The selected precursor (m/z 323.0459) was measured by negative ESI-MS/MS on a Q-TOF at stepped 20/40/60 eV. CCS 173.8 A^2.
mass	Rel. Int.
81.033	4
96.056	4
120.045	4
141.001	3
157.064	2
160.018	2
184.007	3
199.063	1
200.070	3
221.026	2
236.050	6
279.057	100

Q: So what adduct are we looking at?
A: [M-H]-
Q: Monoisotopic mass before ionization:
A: 324.0528
Q: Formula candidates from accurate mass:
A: C12H12N4O5S (+1.0 ppm), C9H16ClF3N2O3S (+2.9 ppm), C10H17ClF3O4P (+8.2 ppm), C13H16F3O2PS (-8.9 ppm); 101 CHNOPSFCl formulas within 10 ppm
Q: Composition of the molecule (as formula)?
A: C12H12N4O5S
Q: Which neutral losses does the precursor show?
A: CO2 (carbon dioxide) to 279.057
Q: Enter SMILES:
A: Cn1nc(NS(=O)(=O)c2cccc(C(N)=O)c2)cc1C(=O)O
Q: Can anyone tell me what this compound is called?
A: 3-(3-carbamoylbenzenesulfonamido)-1-methyl-1H-pyrazole-5-carboxylic acid
